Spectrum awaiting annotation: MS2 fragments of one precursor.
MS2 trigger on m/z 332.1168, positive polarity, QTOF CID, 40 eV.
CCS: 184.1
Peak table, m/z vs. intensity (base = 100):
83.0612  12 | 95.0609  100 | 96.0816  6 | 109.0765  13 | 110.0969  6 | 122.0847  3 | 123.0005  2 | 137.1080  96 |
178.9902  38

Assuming [M+H]+, what neutral mass results? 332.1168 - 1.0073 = 331.1095 Da.
Mass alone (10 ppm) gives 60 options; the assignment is C17H18ClN3O2, error +2.3 ppm, RDBE 10.
Top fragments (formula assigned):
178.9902 C9H4ClO2+, loss of C8H15N3
137.1080 C8H13N2+, loss of C9H6ClNO2
95.0609 C5H7N2+, loss of C12H12ClNO2
83.0612 C4H7N2+, loss of C13H12ClNO2
ID: CC(C)C(NC(=O)c1c(Cl)oc2ccccc12)c1cnn(C)c1  FORMULA: C17H18ClN3O2
